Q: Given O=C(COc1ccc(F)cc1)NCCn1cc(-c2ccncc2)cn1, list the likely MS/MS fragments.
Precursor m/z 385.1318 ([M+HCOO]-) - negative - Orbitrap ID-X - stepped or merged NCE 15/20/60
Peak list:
m/z 44.9976 [16] 61.9877 [5] 110.0405 [4] 111.0245 [6] 117.0452 [3] 144.0559 [100] [C8H6N3-] 168.0458 [6] 281.1200 [6] 339.1260 [56] [C18H16FN4O2-]
